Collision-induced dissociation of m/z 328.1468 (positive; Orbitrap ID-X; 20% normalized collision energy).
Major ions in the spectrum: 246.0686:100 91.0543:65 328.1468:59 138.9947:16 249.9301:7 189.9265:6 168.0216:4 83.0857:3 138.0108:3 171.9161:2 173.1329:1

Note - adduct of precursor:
[M+H]+
Determine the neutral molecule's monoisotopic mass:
327.1390
Major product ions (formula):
246.0686 C14H13ClNO+; 138.9947 C7H4ClO+; 91.0543 C7H7+
m/z 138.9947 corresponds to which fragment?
C7H4ClO+
Signature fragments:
91.0543 = benzyl/tropylium
Candidate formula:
C20H22ClNO
Functional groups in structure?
amide, benzene ring, aryl chloride
2D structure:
O=C(c1ccc(Cl)cc1)N(Cc1ccccc1)C1CCCCC1
Which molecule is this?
FPS-ZM1
